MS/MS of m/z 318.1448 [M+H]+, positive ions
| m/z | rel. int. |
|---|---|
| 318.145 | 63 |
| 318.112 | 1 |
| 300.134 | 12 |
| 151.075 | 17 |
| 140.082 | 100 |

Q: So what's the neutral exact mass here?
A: 317.1376
Q: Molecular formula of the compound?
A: C16H19N3O4
Q: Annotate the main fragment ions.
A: 300.134 C16H18N3O3+, 151.075 C9H11O2+, 140.082 C6H10N3O+
Q: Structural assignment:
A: COc1ccc(CC(=O)NCc2nc(=O)cc(C)[nH]2)cc1OC
Q: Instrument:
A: Orbitrap ID-X
Q: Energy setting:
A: NCE 20
